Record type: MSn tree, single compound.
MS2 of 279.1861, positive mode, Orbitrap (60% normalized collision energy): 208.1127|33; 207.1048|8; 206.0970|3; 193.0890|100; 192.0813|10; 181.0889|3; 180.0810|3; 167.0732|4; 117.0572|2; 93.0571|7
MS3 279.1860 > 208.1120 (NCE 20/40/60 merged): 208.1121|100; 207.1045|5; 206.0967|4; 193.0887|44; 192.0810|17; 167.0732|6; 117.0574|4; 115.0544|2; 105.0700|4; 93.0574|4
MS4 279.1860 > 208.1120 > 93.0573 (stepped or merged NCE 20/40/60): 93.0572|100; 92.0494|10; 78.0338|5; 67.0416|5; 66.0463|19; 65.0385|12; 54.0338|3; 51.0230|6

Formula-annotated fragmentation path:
C19H23N2+ -(C4H9N)-> C15H14N+
Question: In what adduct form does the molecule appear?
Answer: [M+H]+
Question: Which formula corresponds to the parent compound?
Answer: C19H22N2
Question: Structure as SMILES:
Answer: Cc1ccc(C(=CCN2CCCC2)c2ccccn2)cc1
Question: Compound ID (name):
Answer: triprolidine
